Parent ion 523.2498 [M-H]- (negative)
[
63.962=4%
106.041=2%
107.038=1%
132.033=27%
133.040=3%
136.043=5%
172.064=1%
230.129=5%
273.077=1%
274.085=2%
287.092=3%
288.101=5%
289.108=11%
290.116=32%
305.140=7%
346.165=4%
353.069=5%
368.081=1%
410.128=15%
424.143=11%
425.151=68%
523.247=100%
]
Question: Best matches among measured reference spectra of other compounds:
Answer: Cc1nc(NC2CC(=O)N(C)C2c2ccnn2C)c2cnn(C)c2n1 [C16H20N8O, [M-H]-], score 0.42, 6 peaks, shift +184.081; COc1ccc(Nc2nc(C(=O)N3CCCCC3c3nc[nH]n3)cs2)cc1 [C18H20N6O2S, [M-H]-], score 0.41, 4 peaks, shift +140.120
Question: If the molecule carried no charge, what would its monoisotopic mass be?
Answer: 524.2570
Question: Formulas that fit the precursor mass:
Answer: C27H36N6O3S (+0.2 ppm), C18H36F4N6O7 (-2.1 ppm), C31H40O5S (-4.9 ppm); 150 CHNOPSFCl formulas within 5 ppm
Question: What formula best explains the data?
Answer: C27H36N6O3S
Question: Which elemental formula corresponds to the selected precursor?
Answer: C27H35N6O3S-
Question: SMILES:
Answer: Cc1cnc(Nc2ccc(OCCN3CCCC3)cc2)nc1Nc1cccc(S(=O)(=O)NC(C)(C)C)c1
Question: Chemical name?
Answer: Fedratinib
Question: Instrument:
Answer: Orbitrap ID-X, MSn scans merged into one pseudo-MS2
Question: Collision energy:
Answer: NCE 20/40/45/60 merged
